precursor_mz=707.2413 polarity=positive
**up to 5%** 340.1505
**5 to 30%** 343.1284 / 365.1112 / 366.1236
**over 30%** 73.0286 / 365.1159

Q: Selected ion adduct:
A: [2M+Na]+
Q: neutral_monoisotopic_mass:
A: 342.1263
Q: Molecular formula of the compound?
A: C16H18N6OS
Q: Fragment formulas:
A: 365.1159 C16H18N6NaOS+
Q: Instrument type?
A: Bruker timsTOF Pro 2
Q: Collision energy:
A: 40 eV
Q: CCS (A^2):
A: 254.8
